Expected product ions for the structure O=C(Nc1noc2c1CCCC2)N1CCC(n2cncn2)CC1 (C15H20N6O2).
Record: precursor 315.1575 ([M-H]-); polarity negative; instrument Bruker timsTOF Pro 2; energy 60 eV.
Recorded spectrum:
68.0262 = 100, 108.0328 = 4, 108.0454 = 3, 117.0626 = 2, 120.0536 = 3, 122.0605 = 14, 122.0720 = 2, 124.0874 = 39, 135.0168 = 3, 135.0215 = 9, 135.0563 = 14, 136.0633 = 10, 150.0679 = 11, 151.0993 = 5, 219.0996 = 26
